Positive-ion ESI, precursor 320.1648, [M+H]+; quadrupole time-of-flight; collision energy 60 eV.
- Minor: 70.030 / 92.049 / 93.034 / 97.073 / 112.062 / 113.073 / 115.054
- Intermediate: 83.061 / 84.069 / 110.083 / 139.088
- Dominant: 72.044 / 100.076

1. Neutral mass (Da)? 319.1566
2. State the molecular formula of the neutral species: C13H25N3O4S
3. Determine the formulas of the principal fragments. 100.076 C5H10NO+, 83.061 C4H7N2+, 72.044 C3H6NO+
4. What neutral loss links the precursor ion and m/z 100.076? C8H16N2O3S
5. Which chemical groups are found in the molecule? sulfone, tertiary amine, urea, morpholine
6. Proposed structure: CCN(CC)C(=O)NC1CS(=O)(=O)CC1N1CCOCC1
